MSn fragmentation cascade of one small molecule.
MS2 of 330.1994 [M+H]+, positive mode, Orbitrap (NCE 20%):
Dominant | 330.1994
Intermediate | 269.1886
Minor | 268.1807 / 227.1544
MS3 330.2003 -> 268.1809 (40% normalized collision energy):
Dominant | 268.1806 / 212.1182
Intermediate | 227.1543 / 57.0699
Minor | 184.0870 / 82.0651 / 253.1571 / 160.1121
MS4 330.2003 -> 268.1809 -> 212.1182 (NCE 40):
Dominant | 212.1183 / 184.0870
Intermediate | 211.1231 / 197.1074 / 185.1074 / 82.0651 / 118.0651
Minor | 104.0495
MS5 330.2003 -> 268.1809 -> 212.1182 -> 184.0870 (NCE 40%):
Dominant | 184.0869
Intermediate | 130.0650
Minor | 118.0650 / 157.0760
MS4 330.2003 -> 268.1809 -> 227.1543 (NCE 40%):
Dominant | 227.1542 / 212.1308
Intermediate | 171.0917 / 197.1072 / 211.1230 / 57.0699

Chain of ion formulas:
C19H28N3S+ -(C2H6S)-> C17H22N3+ -(C4H8)-> C13H14N3+ -(C2H4)-> C11H10N3+
C19H28N3S+ -(C2H6S)-> C17H22N3+ -(C2H3N)-> C15H19N2+
FORMULA: C19H27N3S
SMILES: CCSC1=NC2(CCNCC2)N=C1c1ccc(C(C)(C)C)cc1
